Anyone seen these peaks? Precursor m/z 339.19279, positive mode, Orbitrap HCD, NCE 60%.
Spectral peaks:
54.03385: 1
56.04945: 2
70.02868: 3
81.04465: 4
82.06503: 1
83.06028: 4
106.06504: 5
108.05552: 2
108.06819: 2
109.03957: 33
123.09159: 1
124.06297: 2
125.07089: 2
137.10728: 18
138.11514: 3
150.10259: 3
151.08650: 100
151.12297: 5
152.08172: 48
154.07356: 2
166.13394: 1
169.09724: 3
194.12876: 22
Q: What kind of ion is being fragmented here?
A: [M+H]+
Q: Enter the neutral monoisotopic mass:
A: 338.1855
Q: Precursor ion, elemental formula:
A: C18H23N6O+
Q: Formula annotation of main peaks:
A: 152.08172 C7H10N3O+; 151.08650 C8H11N2O+; 109.03957 C5H5N2O+
Q: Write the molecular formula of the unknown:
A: C18H22N6O
Q: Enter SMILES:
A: c1(C(=O)NCCn2cc(-c3ccccc3)nn2)cc(C(C)C)nn1C
